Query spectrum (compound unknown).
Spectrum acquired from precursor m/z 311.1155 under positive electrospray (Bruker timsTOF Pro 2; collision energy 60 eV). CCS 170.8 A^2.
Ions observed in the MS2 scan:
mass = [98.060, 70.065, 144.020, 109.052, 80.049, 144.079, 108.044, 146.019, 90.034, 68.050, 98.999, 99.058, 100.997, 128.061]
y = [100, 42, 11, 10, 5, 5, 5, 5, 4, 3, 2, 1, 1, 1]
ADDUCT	[M+H]+
FORMULA	C15H19ClN2O3
SMILES	CC(C)Oc1c(Cl)cccc1NC(=O)C1CCCC(=O)N1
NAME	(2R)-N-[3-chloro-2-(propan-2-yloxy)phenyl]-6-oxopiperidine-2-carboxamide
